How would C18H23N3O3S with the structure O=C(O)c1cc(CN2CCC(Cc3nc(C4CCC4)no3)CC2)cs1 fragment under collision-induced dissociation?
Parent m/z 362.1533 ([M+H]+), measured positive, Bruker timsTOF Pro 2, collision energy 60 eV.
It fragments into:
Abundant (over 30%): m/z 141.001 [C6H5O2S+]
Less abundant (5 to 30%): m/z 97.012 [C5H5S+], 122.990 [C6H3OS+]
Low abundance (up to 5%): m/z 94.996 [C5H3S+]
